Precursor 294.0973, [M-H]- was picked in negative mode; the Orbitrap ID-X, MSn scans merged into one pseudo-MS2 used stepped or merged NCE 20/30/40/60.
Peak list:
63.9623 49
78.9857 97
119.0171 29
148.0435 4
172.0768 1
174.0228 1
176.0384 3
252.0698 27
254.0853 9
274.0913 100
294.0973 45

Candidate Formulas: C9H17F4NO5 (+1.0 ppm), C8H18FN7S2 (-1.1 ppm), C15H18FNO2S (+1.2 ppm), C12H19F2NO3S (-2.7 ppm); 11 CHNOPSFCl formulas within 5 ppm
Formula: C12H19F2NO3S
Neutral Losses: FH (hydrogen fluoride) to 274.0913
Smiles: CS(=O)(=O)C1(CNC(=O)C2CCCC(F)(F)C2)CC1
